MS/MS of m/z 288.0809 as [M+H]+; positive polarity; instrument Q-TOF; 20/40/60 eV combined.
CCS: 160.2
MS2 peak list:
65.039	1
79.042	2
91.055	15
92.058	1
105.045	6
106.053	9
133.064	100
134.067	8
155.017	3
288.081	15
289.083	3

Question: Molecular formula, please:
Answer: C14H13N3O2S
Question: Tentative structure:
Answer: Cc1ccc(S(=O)(=O)Nc2nc3ccccc3[nH]2)cc1
